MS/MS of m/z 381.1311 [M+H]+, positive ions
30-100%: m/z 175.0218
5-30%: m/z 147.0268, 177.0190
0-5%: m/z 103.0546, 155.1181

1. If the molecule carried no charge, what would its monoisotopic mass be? 380.1228
2. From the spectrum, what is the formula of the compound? C18H24N2O3S2
3. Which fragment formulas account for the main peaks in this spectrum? 175.0218 C10H7OS+, 147.0268 C9H7S+
4. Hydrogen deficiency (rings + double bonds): 8
5. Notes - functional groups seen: amide, sulfonamide, benzene ring, piperidine, thiophene
6. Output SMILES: Cc1ccc2sc(C(=O)N3CCCCC3CCNS(C)(=O)=O)cc2c1
7. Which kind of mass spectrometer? Bruker timsTOF Pro 2
8. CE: 40 eV
9. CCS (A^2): 188.1
